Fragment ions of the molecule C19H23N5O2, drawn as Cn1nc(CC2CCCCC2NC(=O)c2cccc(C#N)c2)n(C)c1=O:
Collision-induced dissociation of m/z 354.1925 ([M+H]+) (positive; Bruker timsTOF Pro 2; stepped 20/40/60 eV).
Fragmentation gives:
strong (>30%): 354.193 208.145 [C11H18N3O+] 126.067 [C5H8N3O+]
medium (5-30%): 130.031 [C8H4NO+] 81.070 [C6H9+]
weak (<5%): 102.034 [C7H4N+] 128.082 [C5H10N3O+] 147.057 [C8H7N2O+] 79.055 [C6H7+]
Ion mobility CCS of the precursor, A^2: 194.0
